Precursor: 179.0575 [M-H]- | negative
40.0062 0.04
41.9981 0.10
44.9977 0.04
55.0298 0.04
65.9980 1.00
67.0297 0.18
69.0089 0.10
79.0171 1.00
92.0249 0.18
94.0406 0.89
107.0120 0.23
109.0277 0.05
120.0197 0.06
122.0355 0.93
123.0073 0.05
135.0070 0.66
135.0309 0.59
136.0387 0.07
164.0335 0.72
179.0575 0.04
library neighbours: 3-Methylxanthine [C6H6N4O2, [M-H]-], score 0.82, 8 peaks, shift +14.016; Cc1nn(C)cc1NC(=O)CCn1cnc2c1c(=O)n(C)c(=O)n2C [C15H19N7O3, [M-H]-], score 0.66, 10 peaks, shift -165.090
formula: C7H8N4O2
precursor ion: C7H7N4O2-
fragments: 164.0335 C6H4N4O2-, 135.0309 C5H3N4O-, 135.0070 C5HN3O2-
diagnostic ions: 41.9981 = cyanate
class: Purines and purine derivatives
smiles: n1(C)c(=O)c2[nH]cnc2n(C)c1=O
name: theophylline
reported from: Paullinia cupana, Ilex paraguariensis, Theobroma cacao and others
instrument: Orbitrap ID-X
collision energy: 60% (normalized)
